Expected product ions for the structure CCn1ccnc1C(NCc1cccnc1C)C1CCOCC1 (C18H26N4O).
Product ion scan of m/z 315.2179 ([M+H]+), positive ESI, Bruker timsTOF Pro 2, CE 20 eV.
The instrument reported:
97.076 (16, C5H9N2+), 163.123 (7, C10H15N2+), 175.123 (3, C11H15N2+), 193.134 (100, C11H17N2O+), 219.150 (10, C13H19N2O+), 315.218 (6, C18H27N4O+)
CCS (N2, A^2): 173.5
